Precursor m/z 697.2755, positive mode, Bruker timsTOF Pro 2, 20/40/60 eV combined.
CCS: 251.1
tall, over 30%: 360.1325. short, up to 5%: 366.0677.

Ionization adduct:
[2M+Na]+
Which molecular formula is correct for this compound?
C19H19N3O3
Q: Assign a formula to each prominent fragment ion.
360.1325 C19H19N3NaO3+
Calculate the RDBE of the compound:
12
Candidate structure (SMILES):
O=C(Nc1cccc(Cn2cnc3ccccc32)c1)C1COCCO1
